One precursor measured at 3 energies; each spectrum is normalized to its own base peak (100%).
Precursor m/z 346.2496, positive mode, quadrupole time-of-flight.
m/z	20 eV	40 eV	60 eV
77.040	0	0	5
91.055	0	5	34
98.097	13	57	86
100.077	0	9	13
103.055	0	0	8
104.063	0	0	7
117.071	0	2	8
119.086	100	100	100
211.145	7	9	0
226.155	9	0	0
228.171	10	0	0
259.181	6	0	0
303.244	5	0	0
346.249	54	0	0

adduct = [M+H]+
fragments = 119.086 C9H11+, 100.077 C5H10NO+, 98.097 C6H12N+, 91.055 C7H7+
formula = C20H31N3O2
smiles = Cc1ccc(CNC(=O)N2CCC(CN3CCOCC3)CC2)c(C)c1
name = N-[(2,4-dimethylphenyl)methyl]-4-[(morpholin-4-yl)methyl]piperidine-1-carboxamide
